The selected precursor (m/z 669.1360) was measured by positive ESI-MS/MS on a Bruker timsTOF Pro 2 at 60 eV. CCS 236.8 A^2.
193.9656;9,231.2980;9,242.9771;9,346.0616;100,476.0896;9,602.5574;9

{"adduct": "[2M+Na]+", "formula": "C14H14FN3O3S", "precursor_ion": "C28H28F2N6NaO6S2+"}
